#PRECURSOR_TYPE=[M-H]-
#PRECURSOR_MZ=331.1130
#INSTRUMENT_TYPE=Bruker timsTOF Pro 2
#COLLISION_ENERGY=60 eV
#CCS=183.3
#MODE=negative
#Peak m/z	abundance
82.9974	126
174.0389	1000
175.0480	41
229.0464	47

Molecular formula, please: C17H20N2O3S
MS2 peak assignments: 229.0464 C12H9N2OS-, 174.0389 C10H8NS-, 82.9974 C4H3S-
Translate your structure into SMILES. Cc1nc(-c2cccs2)ccc1C(=O)NCC1(O)CCOC1C
